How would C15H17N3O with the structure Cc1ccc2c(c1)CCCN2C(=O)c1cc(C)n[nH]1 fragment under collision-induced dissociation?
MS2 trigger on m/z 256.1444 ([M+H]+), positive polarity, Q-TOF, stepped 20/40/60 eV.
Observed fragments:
m/z	109.040	120.081	146.097	148.113	256.145
relative abundance	1.000	0.069	0.051	0.137	0.140
ion	C5H5N2O+	C8H10N+	C10H12N+	C10H14N+	C15H18N3O+
